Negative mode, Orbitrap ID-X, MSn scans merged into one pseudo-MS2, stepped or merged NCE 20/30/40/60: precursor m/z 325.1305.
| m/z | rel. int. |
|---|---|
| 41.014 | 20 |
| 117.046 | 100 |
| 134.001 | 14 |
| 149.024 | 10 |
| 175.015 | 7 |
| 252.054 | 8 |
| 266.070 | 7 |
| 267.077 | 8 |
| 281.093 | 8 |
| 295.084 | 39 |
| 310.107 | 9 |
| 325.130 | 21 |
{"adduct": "[M-H]-", "fragments": "310.107 C16H14N4O3-; 295.084 C15H11N4O3-; 281.093 C16H13N2O3-; 149.024 C8H5O3-", "neutral_losses": "CH3 (a methyl radical) to 310.107", "formula": "C17H18N4O3", "rdbe": "11", "smiles": "COc1cc(-c2nnn(-c3ccccc3)c2N)cc(OC)c1OC"}
